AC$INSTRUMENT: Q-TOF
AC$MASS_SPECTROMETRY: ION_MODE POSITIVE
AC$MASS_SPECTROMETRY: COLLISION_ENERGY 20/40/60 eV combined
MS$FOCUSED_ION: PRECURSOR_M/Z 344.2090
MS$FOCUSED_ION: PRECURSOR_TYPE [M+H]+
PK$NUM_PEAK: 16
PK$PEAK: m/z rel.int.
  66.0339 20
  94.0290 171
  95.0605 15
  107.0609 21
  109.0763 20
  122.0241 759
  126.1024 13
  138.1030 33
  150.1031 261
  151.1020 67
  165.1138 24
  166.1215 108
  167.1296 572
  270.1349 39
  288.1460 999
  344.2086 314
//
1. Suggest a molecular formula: C18H25N5O2
2. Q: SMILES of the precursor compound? Cc1cc(CNC(=O)c2ccc(OC(C)(C)C)nc2)nc(N(C)C)n1
